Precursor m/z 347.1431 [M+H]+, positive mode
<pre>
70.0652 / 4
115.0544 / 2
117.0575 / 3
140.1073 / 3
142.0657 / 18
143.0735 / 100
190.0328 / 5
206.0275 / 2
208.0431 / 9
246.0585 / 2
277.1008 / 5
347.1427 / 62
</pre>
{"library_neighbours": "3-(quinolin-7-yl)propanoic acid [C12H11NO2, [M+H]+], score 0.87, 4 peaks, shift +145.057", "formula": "C18H22N2O3S", "fragments": "277.1008 C14H17N2O2S+; 208.0431 C10H10NO2S+; 190.0328 C10H8NOS+; 143.0735 C10H9N+; 142.0657 C10H8N+; 70.0652 C4H8N+", "groups": "sulfonamide, benzene ring, pyridine", "smiles": "Cc1ccc(S(=O)(=O)N(CC2CCOC2)C2CC2)c2cccnc12", "instrument": "Bruker timsTOF Pro 2", "collision_energy": "stepped 20/40/60 eV", "ccs": "176.9"}
